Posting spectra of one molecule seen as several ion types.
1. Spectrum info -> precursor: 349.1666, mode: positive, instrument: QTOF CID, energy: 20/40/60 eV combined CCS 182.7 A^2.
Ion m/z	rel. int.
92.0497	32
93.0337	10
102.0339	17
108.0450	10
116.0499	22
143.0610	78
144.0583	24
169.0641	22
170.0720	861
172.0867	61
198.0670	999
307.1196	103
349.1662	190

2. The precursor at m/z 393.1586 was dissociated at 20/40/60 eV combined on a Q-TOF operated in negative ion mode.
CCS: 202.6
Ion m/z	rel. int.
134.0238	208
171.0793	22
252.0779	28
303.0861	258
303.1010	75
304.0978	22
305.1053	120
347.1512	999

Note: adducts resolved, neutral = 348.1593 from 349.1666 as [M+H]+; 348.1604 from 393.1586 as [M+HCOO]-.
Chemical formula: C20H20N4O2. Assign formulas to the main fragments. from the [M+H]+ precursor, 307.1196 C17H15N4O2+, 198.0670 C11H8N3O+, 172.0867 C10H10N3+, 170.0720 C10H8N3+, 92.0497 C6H6N+. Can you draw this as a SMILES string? CC(C)Oc1cccc(NC(=O)c2cccc(Nc3ncccn3)c2)c1. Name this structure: N-[3-(propan-2-yloxy)phenyl]-3-[(pyrimidin-2-yl)amino]benzamide.
